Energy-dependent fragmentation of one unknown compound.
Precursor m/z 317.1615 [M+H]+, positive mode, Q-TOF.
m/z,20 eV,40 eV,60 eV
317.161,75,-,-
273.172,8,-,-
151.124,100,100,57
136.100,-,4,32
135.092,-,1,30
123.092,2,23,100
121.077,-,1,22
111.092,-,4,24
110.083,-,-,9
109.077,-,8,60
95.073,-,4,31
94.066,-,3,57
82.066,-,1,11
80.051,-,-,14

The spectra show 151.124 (C9H15N2+) as the strongest signal at low energy, with 123.092 (C7H11N2+) taking its place at high energy.
1. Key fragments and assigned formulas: 151.124 C9H15N2+, 136.100 C8H12N2+, 135.092 C8H11N2+, 123.092 C7H11N2+, 121.077 C7H9N2+, 111.092 C6H11N2+, 109.077 C6H9N2+, 94.066 C6H8N+
2. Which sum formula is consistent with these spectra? C16H20N4O3
3. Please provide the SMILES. Cc1nn(C)c(C)c1CC(C)NC(=O)c1cccc(C(=O)O)n1
